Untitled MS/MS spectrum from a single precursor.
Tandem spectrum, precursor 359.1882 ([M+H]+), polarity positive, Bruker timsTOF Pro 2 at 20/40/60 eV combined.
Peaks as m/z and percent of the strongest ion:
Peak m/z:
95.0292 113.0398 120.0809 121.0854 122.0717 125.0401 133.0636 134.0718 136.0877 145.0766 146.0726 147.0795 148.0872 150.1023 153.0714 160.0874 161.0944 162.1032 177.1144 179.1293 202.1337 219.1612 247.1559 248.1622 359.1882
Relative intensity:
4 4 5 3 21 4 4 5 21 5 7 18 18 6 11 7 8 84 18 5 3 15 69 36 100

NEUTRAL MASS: 358.1805
FORMULA: C19H23FN4O2
SMILES: CC(C)(Oc1ccc(F)cc1)C(=O)N1CCCC(c2ccnc(N)n2)C1
NAME: 1-[3-(2-aminopyrimidin-4-yl)piperidin-1-yl]-2-(4-fluorophenoxy)-2-methylpropan-1-one
